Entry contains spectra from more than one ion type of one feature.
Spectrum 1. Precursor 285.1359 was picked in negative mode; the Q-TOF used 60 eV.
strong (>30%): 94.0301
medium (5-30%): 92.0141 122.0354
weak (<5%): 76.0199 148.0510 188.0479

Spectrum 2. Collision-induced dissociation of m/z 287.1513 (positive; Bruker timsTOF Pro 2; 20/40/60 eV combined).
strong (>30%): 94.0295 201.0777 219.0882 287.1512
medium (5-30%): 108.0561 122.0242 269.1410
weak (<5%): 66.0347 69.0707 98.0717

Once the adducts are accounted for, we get 286.1432 from 285.1359 as [M-H]-, 286.1440 from 287.1513 as [M+H]+.
{"formula": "C15H18N4O2", "fragments": "from the [M-H]- precursor, 122.0354 C5H4N3O-; 94.0301 C5H4NO-; 92.0141 C5H2NO-", "smiles": "Cc1cc(NC(=O)c2cccc(=O)[nH]2)nn1C(C)C1CC1", "name": "N-[1-(1-cyclopropylethyl)-5-methyl-1H-pyrazol-3-yl]-6-oxo-1,6-dihydropyridine-2-carboxamide"}
